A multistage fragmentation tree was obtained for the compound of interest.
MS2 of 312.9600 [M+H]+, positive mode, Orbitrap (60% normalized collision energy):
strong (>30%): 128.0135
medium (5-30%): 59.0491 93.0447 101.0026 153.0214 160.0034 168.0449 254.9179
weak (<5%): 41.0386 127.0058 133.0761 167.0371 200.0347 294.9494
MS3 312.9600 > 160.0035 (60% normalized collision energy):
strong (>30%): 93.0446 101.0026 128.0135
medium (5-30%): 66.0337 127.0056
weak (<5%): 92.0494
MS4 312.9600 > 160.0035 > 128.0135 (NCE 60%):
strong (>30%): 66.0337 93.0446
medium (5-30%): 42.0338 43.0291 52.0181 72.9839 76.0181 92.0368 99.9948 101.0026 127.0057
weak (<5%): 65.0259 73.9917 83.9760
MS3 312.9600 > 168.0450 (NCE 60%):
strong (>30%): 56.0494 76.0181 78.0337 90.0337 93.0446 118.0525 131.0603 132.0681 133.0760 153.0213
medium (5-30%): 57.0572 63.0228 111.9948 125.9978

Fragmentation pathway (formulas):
C8H11ClIN2O+ -(H2IO)-> C8H9ClN2+
{"formula": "C8H10ClIN2O", "smiles": "c1c(NC(C)CO)ncc(Cl)c1I"}
